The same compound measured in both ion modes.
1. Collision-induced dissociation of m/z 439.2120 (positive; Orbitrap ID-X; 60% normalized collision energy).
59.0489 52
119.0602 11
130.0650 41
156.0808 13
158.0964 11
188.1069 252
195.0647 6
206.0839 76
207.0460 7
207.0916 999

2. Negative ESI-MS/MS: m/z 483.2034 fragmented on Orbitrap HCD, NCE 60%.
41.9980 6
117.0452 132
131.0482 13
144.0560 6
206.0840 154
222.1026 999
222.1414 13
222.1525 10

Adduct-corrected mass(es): 438.2047 from 439.2120 as [M+H]+, 438.2052 from 483.2034 as [M+HCOO]-.
FORMULA: C27H26N4O2
FRAGMENTS: from the [M+HCOO]- precursor, 222.1026 C14H12N3-, 117.0452 C7H5N2-
SMILES: COCCn1cc(CC(=O)NC(c2ccccc2)c2nc3ccccc3[nH]2)c2ccccc21
NAME: N-[1H-benzimidazol-2-yl(phenyl)methyl]-2-[1-(2-methoxyethyl)-1H-indol-3-yl]acetamide
